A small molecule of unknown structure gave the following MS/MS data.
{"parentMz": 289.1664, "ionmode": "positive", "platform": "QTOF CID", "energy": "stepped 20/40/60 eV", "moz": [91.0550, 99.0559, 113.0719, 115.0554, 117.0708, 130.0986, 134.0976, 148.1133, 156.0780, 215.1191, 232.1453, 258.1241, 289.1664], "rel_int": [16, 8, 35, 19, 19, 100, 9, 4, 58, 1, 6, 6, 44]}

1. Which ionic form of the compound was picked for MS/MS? [M+H]+
2. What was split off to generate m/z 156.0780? C9H11N
3. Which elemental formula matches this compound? C15H20N4O2
4. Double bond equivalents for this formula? 8
5. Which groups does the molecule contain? urea, benzene ring
6. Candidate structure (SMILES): CNC(=O)NC1CN(C(=O)NC2CC2c2ccccc2)C1
